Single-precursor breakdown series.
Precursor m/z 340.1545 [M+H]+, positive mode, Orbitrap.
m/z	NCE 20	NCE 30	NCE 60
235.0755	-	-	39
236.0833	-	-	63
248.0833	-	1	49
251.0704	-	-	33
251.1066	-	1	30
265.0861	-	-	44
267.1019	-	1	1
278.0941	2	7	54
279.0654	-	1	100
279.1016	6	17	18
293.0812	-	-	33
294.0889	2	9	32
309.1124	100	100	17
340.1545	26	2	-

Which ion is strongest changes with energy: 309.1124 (C19H17O4+) at the low end, 279.0654 (C17H11O4+) at the high end.
Q: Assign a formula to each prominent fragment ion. 309.1124 C19H17O4+, 294.0889 C18H14O4+, 293.0812 C18H13O4+, 279.1016 C18H15O3+, 279.0654 C17H11O4+, 278.0941 C18H14O3+, 265.0861 C17H13O3+, 251.1066 C17H15O2+. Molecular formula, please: C20H21NO4. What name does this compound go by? Crebanine. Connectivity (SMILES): COc1ccc2c(c1OC)CC1c3c(cc4c(c3-2)OCO4)CCN1C.
